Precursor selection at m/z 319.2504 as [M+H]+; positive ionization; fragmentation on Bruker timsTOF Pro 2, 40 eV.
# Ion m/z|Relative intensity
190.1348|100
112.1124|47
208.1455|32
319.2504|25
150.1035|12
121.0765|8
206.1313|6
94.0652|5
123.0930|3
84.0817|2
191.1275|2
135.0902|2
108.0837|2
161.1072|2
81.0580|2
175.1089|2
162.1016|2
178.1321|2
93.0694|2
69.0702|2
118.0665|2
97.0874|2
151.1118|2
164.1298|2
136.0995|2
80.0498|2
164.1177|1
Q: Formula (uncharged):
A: C18H30N4O
Q: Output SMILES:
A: CCc1nc(C)cc(N2CCC(OCCN3CCCCC3)C2)n1
Q: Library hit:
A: 2-ethyl-4-methyl-6-{3-[2-(piperidin-1-yl)ethoxy]pyrrolidin-1-yl}pyrimidine
